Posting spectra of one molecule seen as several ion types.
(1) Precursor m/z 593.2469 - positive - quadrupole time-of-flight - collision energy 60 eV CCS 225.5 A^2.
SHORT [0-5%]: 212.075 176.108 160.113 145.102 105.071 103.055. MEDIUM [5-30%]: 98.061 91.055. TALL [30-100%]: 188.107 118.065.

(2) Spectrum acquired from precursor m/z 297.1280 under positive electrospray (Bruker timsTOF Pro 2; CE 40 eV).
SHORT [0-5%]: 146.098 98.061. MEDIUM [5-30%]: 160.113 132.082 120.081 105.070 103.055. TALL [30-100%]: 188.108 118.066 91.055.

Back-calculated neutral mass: 296.1198 from 593.2469 as [2M+H]+; 296.1207 from 297.1280 as [M+H]+.
Elemental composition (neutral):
C14H20N2O3S
Determine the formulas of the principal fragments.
from the [2M+H]+ precursor, 212.075 C10H14NO2S+, 188.107 C12H14NO+, 118.065 C8H8N+, 98.061 C5H8NO+, 91.055 C7H7+
SMILES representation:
CCS(=O)(=O)NCc1ccc(CN2CCCC2=O)cc1
Name:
N-({4-[(2-oxopyrrolidin-1-yl)methyl]phenyl}methyl)ethane-1-sulfonamide
